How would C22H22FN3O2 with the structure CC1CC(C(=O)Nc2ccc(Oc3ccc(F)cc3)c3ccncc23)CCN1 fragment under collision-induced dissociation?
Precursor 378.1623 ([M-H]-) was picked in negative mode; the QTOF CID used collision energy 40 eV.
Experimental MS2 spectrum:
158.048,5; 185.036,100; 252.069,5; 283.133,19; 378.163,30
